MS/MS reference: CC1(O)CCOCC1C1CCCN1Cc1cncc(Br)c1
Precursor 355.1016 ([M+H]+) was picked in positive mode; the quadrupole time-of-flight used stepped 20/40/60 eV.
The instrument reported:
strong (>30%): 355.102 [C16H24BrN2O2+] 239.018 [C10H12BrN2+] 169.961 [C6H5BrN+]
medium (5-30%): 142.950 91.042 [C6H5N+] 90.034 [C6H4N+]
weak (<5%): 337.092 [C16H22BrN2O+] 198.987 [C7H8BrN2+] 184.134 [C10H18NO2+] 171.976 [C6H7BrN+] 166.123 [C10H16NO+]
Collision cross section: 173.1
